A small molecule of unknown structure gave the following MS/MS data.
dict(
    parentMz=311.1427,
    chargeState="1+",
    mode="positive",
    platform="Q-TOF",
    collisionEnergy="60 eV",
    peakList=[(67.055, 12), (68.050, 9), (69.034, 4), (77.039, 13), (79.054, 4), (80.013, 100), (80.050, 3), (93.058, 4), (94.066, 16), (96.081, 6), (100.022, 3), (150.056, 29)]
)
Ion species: [M+H]+
Proposed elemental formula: C15H22N2O3S
What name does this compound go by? rac-N-[(1R,2S,3R)-3-ethoxy-2-(methylsulfanyl)cyclobutyl]-4,5,6,7-tetrahydro-2,1-benzoxazole-3-carboxamide
Suggested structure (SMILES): CCOC1CC(NC(=O)c2onc3c2CCCC3)C1SC
